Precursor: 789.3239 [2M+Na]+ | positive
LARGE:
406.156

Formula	C21H25N3O2S
Instrument	Bruker timsTOF Pro 2
Collision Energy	20 eV
Ccs	273.7
